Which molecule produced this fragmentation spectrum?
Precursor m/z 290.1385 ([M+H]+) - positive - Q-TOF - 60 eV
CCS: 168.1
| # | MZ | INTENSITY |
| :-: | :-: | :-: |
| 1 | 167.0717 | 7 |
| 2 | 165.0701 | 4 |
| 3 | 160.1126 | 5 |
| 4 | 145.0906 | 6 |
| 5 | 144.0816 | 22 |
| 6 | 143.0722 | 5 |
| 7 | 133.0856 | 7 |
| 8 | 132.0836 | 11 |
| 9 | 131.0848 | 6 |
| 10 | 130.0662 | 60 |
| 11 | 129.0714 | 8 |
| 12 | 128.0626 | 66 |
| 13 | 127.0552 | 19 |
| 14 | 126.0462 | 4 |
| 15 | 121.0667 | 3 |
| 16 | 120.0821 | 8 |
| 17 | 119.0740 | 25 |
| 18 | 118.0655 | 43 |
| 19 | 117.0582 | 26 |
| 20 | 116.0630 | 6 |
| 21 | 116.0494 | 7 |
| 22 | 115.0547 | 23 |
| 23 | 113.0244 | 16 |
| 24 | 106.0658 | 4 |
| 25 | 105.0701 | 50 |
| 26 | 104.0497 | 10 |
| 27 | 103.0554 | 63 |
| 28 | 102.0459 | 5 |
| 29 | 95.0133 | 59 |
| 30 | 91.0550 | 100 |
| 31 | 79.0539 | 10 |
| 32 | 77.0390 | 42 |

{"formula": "C16H19NO4", "smiles": "CC1CN(C(=O)C2(C(=O)O)CC2)CC(c2ccccc2)O1"}
